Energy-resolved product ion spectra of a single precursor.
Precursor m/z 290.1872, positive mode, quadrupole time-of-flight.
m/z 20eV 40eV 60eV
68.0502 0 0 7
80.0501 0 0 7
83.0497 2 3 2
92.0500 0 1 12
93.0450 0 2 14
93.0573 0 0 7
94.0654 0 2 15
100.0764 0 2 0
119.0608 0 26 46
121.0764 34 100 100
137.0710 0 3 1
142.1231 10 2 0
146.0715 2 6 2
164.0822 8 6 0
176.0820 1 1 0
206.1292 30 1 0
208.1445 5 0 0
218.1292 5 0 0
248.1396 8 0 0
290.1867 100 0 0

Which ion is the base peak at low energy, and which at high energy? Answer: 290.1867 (C16H24N3O2+) and 121.0764 (C7H9N2+), respectively.
1. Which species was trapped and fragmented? [M+H]+
2. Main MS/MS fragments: 206.1292 C11H16N3O+; 142.1231 C8H16NO+; 121.0764 C7H9N2+; 119.0608 C7H7N2+; 94.0654 C6H8N+; 93.0450 C5H5N2+; 92.0500 C6H6N+
3. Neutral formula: C16H23N3O2
4. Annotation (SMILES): CC(C)N(C(=O)c1ccnc(C2CC2)n1)C1CCOCC1
5. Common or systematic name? 2-cyclopropyl-N-(oxan-4-yl)-N-(propan-2-yl)pyrimidine-4-carboxamide
